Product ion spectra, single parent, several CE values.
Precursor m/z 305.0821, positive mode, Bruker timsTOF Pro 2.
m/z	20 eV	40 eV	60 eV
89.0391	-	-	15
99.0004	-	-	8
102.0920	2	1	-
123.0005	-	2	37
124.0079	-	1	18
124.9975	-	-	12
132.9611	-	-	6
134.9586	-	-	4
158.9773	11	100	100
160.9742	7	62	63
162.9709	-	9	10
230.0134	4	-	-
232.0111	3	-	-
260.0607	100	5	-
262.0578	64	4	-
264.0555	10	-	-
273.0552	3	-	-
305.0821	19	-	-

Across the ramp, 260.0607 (C12H16Cl2NO+) is the base peak at the low end and 158.9773 (C7H5Cl2+) at the high end.
Question: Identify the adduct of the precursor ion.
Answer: [M+H]+
Question: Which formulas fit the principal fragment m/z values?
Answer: 260.0607 C12H16Cl2NO+; 158.9773 C7H5Cl2+; 124.0079 C7H5Cl+; 123.0005 C7H4Cl+; 89.0391 C7H5+
Question: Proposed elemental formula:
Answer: C13H18Cl2N2O2
Question: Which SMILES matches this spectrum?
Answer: COCCN(Cc1cc(Cl)ccc1Cl)C(C)C(N)=O
